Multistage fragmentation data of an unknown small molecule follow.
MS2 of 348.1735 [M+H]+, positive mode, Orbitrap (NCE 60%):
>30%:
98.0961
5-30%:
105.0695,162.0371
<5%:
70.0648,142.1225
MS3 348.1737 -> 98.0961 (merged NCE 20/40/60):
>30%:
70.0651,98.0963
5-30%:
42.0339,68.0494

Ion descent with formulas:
C18H26N3O2S+ -(C12H14N2O2S)-> C6H12N+
{"formula": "C18H25N3O2S", "smiles": "O=C(CN1CCCCC1CCO)NCCc1nc2ccccc2s1"}
